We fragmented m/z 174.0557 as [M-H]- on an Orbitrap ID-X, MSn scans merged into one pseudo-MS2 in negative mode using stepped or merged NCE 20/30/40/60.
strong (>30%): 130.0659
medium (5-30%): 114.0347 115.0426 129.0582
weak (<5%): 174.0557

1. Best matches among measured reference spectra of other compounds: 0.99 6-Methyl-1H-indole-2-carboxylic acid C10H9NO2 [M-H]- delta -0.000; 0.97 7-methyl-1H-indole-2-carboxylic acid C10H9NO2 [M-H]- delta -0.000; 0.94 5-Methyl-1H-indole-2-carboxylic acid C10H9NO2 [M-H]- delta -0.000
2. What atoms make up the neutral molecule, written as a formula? C10H9NO2
3. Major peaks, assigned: 130.0659 C9H8N-; 129.0582 C9H7N-; 115.0426 C8H5N-
4. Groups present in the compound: carboxylic acid; benzene ring; indole
5. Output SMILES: Cc1cccc2[nH]c(C(=O)O)cc12
